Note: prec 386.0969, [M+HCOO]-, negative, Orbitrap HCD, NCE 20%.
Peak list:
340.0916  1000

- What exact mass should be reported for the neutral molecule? 341.0987
- Give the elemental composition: C15H14F3N3O3
- Label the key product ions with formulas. 340.0916 C15H13F3N3O3-
- Precursor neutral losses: CH2O2 (formic acid from the adduct) to 340.0916
- Which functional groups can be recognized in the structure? amide, pyridine, trifluoromethyl
- Output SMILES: O=C(Nc1ccc(C(F)(F)F)nc1)c1coc(C2CCOCC2)n1
